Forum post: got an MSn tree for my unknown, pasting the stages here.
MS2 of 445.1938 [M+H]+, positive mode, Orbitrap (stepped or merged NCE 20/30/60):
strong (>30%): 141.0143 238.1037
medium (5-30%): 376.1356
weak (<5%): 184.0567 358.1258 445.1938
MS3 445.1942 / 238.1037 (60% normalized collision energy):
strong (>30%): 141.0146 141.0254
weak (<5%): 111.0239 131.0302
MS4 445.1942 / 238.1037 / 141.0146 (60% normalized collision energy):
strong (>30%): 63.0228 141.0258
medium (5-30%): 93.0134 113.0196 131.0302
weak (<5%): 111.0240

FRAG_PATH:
C24H27F2N2O4+, minus C11H13NO3 gives C13H14F2NO+, minus C6H11N gives C7H3F2O+
- Suggest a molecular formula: C24H26F2N2O4
- Predicted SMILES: O=C(c1ccc(OCC2CCCN(C(=O)c3ccc(F)c(F)c3)C2)cc1)N1CCOCC1
